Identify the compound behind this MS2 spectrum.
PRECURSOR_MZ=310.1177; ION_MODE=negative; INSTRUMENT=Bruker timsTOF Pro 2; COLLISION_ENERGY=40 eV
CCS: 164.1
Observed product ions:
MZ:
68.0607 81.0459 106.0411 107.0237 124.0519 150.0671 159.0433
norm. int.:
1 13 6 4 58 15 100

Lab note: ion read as [M-H]-, so M = 310.1177 + 1.0073 = 311.1250 Da.
Mass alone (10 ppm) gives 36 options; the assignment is C15H16F3N3O, error +1.4 ppm, RDBE 8.
Explained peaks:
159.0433 C8H6F3-, loss of C7H9N3O
150.0671 C7H8N3O-, loss of C8H7F3
124.0519 C5H6N3O-, loss of C10H9F3
107.0237 C5H3N2O-, loss of C10H12F3N
106.0411 C5H4N3-, loss of C10H11F3O
81.0459 C4H5N2-, loss of C11H10F3NO
Pretty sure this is CC(Cc1ccccc1C(F)(F)F)NC(=O)Cc1ncc[nH]1 - formula checks out as C15H16F3N3O.
